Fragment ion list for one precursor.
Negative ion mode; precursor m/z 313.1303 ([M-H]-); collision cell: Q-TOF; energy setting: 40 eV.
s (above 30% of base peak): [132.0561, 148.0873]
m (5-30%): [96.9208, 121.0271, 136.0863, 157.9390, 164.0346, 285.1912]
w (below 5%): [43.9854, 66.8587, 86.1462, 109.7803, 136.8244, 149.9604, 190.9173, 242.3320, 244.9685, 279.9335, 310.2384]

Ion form [M-H]-; neutral M computed as 313.1303 + 1.0073 = 314.1376.
40 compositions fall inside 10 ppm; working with C16H18N4O3 (-1.0 ppm; RDBE 10).
Going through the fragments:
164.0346 C8H6NO3-, loss of C8H11N3
148.0873 C8H10N3-, loss of C8H7NO3
136.0863 C7H10N3-, loss of C9H7NO3
132.0561 C7H6N3-, loss of C9H11NO3
Fragmentation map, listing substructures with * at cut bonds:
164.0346 *N(*)C(=O)c1ccc2c(c1)OCO2
148.0873 *CCCCC(*)c1n[nH]c(C)n1
136.0863 *CCCC(*)c1n[nH]c(C)n1
These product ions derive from Cc1nc(C2CCCCN2C(=O)c2ccc3c(c2)OCO3)n[nH]1, molecular formula C16H18N4O3.
